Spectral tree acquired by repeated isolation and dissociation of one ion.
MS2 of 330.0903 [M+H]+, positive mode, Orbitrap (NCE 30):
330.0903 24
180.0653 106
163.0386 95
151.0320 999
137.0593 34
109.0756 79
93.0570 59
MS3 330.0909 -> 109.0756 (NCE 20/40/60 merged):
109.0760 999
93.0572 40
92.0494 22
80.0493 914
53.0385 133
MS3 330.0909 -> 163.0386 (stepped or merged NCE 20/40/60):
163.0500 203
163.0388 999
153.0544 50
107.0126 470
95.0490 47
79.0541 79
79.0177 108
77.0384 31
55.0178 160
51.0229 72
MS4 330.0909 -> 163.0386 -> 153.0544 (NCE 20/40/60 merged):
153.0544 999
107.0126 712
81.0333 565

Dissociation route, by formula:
C16H16N3O3S+ -(C10H7NO3S)-> C6H9N2+
C16H16N3O3S+ -(C7H9N3S)-> C9H7O3+
formula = C16H15N3O3S
smiles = O=C(NC(=S)NCc1cccnc1)c1ccc2c(c1)OCCO2
